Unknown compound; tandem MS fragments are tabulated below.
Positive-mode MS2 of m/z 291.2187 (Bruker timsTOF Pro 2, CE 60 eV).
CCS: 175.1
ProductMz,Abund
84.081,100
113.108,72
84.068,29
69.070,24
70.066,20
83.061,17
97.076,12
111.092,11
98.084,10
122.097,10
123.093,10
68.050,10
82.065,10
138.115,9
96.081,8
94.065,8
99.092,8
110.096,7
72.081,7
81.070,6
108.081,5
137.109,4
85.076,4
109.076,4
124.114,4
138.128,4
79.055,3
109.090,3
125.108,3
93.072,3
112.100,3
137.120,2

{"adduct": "[M+H]+", "formula": "C16H26N4O", "groups": "tertiary amine, piperazine, prenyl", "smiles": "CC(C)=CCN1CCN(C(C)c2nc(C3CC3)no2)CC1"}
